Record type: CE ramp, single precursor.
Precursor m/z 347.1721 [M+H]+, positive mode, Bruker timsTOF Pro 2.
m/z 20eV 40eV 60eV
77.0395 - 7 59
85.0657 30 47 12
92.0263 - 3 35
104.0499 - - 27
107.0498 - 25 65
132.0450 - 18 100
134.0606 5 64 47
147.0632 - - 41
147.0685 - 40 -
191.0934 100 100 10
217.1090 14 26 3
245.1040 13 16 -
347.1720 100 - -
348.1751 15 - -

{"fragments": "245.1040 C12H13N4O2+, 217.1090 C11H13N4O+, 191.0934 C9H11N4O+, 147.0685 C7H7N4+, 134.0606 C8H8NO+, 107.0498 C7H7O+, 104.0499 C7H6N+, 85.0657 C5H9O+", "formula": "C17H22N4O4", "smiles": "COc1cccc(-n2cc(NC(=O)C(C)OCC3CCCO3)nn2)c1"}
